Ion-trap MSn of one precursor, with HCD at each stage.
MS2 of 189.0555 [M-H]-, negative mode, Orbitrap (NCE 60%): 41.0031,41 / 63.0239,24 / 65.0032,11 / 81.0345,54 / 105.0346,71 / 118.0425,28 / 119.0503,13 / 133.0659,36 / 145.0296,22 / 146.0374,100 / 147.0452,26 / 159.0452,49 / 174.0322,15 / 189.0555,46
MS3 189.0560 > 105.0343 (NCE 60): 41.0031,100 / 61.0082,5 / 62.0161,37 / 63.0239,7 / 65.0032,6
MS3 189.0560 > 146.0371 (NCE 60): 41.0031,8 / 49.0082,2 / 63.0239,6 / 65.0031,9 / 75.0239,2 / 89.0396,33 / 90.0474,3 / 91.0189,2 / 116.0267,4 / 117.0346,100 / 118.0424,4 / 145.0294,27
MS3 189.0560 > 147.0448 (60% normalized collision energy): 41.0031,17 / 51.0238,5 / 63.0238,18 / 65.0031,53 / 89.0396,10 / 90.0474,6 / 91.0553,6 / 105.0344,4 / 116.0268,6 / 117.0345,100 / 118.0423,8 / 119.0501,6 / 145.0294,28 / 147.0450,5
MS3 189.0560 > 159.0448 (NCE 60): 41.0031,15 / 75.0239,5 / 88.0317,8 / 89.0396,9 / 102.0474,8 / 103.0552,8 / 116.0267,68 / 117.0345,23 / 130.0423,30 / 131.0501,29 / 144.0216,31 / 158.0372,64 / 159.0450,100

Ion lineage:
C11H9O3- -(C2H3O)-> C9H6O2-
C11H9O3- -(C2H2O)-> C9H7O2-
C11H9O3- -(CH2O)-> C10H7O2-
- Formula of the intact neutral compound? C11H10O3
- Which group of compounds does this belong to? Phenylpropanoids and polyketides / Isocoumarins and derivatives
- In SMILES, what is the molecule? Cc1cc2c(C)cc(O)cc2c(=O)o1
